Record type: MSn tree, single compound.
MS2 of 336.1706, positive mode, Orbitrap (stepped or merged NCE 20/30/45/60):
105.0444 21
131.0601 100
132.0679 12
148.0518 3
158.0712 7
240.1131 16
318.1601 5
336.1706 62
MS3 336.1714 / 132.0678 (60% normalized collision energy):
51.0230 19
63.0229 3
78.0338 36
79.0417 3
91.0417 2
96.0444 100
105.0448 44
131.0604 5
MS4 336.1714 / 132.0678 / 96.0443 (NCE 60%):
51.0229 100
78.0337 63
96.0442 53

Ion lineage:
C20H22N3O2+, minus C12H14NO2 gives C8H8N2+
Which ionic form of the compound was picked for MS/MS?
[M+H]+
Best-fit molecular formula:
C20H21N3O2
Compound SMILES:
O=C(Nc1cccc(OCc2cn3ccccc3n2)c1)C1CCCC1
